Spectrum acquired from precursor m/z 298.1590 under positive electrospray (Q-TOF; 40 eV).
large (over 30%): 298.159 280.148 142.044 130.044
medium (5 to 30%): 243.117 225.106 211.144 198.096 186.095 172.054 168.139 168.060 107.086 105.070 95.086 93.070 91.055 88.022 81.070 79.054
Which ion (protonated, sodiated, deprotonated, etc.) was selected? [M+H]+
Give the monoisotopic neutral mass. 297.1511
PRECURSOR_FORMULA: C14H24N3O2S+
Exercise: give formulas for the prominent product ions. 280.148 C14H22N3OS+, 142.044 C5H8N3S+, 130.044 C4H8N3S+, 105.070 C8H9+, 79.054 C6H7+
Annotate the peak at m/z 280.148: C14H22N3OS+
What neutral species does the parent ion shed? H2O (water) to 280.148
MolecularFormula: C14H23N3O2S
Calculate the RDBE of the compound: 5
Functional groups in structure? alcohol, aniline nitrogen, piperidine
What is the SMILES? CCc1nsc(N2CC3(CCOCC3)CCC2CO)n1
